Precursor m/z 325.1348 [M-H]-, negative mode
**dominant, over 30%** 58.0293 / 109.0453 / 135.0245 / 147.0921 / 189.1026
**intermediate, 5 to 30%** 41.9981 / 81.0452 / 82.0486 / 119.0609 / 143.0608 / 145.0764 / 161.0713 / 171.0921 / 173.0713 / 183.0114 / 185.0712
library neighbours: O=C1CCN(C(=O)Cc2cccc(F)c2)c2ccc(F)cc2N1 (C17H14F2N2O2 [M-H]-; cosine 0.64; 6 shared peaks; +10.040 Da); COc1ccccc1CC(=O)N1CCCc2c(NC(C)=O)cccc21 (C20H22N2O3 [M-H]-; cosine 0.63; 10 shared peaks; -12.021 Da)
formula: C19H19FN2O2
fragments: 189.1026 C11H13N2O-; 173.0713 C10H9N2O-; 161.0713 C9H9N2O-; 147.0921 C9H11N2-; 145.0764 C9H9N2-; 109.0453 C7H6F-; 58.0293 C2H4NO-; 41.9981 CNO-
smiles: CC(=O)Nc1cccc2c1CCCN2C(=O)Cc1cccc(F)c1
instrument: Orbitrap ID-X
collision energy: NCE 60%
